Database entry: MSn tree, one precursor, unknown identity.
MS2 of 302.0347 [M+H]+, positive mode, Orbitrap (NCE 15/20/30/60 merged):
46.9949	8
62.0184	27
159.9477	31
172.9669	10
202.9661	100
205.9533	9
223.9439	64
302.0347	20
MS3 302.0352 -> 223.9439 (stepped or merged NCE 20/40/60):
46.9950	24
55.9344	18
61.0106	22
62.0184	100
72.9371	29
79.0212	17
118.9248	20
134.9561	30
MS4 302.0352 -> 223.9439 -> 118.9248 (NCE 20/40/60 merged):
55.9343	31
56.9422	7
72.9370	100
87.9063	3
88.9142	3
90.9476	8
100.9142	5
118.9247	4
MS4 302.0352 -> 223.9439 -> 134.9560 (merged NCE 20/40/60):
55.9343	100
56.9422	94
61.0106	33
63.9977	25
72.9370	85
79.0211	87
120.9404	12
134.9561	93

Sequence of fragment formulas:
C13H14Cl2NO3+ -(C3H12NO)-> C10H2Cl2O2+
- Composition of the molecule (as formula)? C13H13Cl2NO3
- Structure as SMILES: COc1cc(Cl)c(Cl)cc1C(=O)N1C2COCC1C2
